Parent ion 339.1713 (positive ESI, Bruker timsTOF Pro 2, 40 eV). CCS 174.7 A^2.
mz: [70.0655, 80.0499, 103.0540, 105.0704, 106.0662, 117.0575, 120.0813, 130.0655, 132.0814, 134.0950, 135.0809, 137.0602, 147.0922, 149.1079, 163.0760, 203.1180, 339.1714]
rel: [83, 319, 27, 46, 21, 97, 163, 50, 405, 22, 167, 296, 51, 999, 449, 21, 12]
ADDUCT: [M+H]+
FORMULA: C20H22N2O3
DIAGNOSTIC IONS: 70.0655 = pyrrolinium (proline/pyrrolidine immonium)
RDBE: 11
SMILES: COc1ccc2c(c1)OCC(C(=O)N1CCCC1c1ccccn1)C2
